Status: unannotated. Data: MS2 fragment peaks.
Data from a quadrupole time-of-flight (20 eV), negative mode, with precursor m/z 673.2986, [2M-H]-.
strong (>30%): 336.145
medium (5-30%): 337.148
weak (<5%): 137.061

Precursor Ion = C34H45N2O12-
Formula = C17H23NO6
Smiles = C1(C(=O)O)COCCN1C(=O)CCCOc1ccccc1OCC
